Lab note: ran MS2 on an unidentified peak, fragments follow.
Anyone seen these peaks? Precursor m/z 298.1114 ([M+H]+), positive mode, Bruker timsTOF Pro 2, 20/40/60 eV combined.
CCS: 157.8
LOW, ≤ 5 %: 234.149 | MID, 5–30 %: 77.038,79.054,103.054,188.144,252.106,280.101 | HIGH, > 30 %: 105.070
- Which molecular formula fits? C14H19NO4S
- What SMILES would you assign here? O=C(O)C1CCCN(S(=O)(=O)CCc2ccccc2)C1
